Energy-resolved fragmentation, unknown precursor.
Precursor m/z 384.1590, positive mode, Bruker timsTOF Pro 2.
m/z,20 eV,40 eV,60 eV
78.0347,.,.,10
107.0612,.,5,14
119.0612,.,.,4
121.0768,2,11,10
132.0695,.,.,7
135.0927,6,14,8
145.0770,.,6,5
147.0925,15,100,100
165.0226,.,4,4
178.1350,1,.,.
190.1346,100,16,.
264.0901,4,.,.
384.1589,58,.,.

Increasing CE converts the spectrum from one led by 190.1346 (C11H16N3+) to one led by 147.0925 (C9H11N2+).
- Ion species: [M+H]+
- Annotated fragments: 190.1346 C11H16N3+, 147.0925 C9H11N2+, 121.0768 C7H9N2+, 107.0612 C6H7N2+, 78.0347 C5H4N+
- What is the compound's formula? C20H22ClN5O
- In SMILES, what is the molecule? Clc1ccc(-c2noc(CCN3CCCN(c4ccccn4)CC3)n2)cc1
- What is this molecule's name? 1-{2-[3-(4-chlorophenyl)-1,2,4-oxadiazol-5-yl]ethyl}-4-(pyridin-2-yl)-1,4-diazepane
